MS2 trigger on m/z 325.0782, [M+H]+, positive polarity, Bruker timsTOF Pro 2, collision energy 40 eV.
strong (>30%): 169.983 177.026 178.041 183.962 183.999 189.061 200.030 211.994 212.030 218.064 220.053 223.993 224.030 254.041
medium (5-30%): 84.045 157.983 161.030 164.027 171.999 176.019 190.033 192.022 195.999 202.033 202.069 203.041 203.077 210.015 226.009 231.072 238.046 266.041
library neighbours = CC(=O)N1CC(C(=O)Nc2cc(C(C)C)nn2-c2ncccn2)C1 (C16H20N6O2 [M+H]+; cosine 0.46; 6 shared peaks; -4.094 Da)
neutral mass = 324.0699
candidate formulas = C8H8F4N8O2 (+0.9 ppm), C15H17ClN2O2S (+3.1 ppm), C8H19F2N2O5PS (-3.4 ppm); 95 CHNOPSFCl formulas within 10 ppm
formula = C15H17ClN2O2S
fragments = 254.041 C12H13ClNOS+, 224.030 C11H11ClNS+, 200.030 C9H11ClNS+, 189.061 C11H11NS+, 169.983 C7H5ClNS+
groups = amide, thioether, benzene ring, aryl chloride
smiles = CC(=O)N1CC(C(=O)N2CCCSc3ccc(Cl)cc32)C1
